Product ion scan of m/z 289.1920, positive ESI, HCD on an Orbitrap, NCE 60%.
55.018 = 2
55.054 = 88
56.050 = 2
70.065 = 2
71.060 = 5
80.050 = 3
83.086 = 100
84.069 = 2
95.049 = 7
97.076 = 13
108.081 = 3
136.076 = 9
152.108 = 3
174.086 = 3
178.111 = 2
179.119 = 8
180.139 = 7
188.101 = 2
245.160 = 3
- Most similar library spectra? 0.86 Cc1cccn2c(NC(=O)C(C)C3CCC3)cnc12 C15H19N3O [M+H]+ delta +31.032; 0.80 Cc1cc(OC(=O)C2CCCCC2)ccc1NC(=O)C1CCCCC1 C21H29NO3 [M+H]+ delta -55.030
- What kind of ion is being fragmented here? [M+H-H2O]+
- Neutral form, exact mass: 306.1943
- Formula: C17H26N2O3
- Write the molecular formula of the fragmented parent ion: C17H25N2O2+
- Major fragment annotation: 179.119 C10H15N2O+, 136.076 C8H10NO+, 97.076 C5H9N2+, 83.086 C6H11+, 55.054 C4H7+
- Compound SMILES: C1CN(CC(O)c2ccco2)CCN1C(=O)C1CCCCC1
